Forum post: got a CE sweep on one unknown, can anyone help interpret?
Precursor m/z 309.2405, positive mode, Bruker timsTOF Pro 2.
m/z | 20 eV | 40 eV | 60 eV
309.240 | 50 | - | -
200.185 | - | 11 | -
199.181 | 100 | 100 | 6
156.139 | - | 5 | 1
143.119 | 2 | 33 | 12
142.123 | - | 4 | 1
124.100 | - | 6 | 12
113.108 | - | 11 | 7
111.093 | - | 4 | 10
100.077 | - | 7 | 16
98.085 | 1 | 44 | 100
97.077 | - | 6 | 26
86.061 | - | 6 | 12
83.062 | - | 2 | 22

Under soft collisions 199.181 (C11H23N2O+) leads; under hard collisions 98.085 (C5H10N2+) leads.
adduct	[M+H]+
formula	C15H28N6O
smiles	CC(C)(C)C(O)CN1CCN(Cc2nnnn2C2CC2)CC1
